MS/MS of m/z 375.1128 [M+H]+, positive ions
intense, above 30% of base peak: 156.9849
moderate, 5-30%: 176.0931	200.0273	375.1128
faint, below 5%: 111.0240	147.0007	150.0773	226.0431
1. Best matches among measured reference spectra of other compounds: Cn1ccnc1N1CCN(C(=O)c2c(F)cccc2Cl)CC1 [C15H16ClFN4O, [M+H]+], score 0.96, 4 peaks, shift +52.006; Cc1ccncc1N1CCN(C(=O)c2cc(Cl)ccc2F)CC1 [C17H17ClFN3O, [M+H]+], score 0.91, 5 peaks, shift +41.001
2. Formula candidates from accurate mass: C17H16ClFN6O (-0.8 ppm), C14H19FN4O5S (-1.3 ppm), C15H25Cl2FO5 (-2.1 ppm), C16H23ClN2O4S (-3.2 ppm); 68 CHNOPSFCl formulas within 5 ppm
3. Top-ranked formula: C17H16ClFN6O
4. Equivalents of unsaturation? 12
5. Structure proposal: Cn1cnc2c(N3CCN(C(=O)c4ccc(Cl)cc4F)CC3)ncnc21
6. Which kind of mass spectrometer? Orbitrap ID-X
7. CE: merged NCE 20/45/60
